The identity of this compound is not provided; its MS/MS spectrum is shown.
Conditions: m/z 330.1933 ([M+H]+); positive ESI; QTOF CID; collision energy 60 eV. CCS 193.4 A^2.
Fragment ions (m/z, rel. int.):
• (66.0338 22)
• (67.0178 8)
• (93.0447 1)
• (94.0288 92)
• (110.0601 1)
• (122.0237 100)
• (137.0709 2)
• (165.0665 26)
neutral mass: 329.1852
precursor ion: C17H24N5O2+
fragments: 165.0665 C8H9N2O2+; 122.0237 C6H4NO2+; 94.0288 C5H4NO+; 66.0338 C4H4N+
formula: C17H23N5O2
rdbe: 9
groups: amide, pyridine
smiles: Cc1nncn1CCNC(=O)c1ccnc(OC2CCCCC2)c1
